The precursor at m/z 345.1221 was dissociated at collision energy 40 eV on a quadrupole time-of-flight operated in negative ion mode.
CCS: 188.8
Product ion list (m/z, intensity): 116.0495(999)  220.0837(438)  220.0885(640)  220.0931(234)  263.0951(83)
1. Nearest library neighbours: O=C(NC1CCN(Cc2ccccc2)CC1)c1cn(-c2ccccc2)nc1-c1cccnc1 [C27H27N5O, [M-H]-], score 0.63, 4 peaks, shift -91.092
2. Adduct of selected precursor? [M-H]-
3. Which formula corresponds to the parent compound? C17H14N8O
4. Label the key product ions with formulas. 263.0951 C15H11N4O-, 220.0885 C14H10N3-
5. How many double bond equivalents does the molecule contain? 15
6. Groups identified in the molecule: amide; benzene ring; pyridine; pyrazole
7. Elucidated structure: O=C(NCc1nnn[nH]1)c1cn(-c2ccccc2)nc1-c1cccnc1
